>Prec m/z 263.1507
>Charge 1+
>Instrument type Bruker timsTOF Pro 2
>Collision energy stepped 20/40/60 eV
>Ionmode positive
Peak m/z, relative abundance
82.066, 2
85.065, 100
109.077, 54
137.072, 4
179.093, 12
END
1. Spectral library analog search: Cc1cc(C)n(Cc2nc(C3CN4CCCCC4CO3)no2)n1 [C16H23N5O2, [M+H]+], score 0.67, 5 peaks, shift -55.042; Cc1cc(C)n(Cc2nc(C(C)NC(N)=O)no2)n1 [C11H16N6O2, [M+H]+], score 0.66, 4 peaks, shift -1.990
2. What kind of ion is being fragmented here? [M+H]+
3. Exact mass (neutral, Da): 262.1430
4. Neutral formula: C13H18N4O2
5. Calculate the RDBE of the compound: 7
6. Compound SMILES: COC1(c2noc(Cn3nc(C)cc3C)n2)CCC1
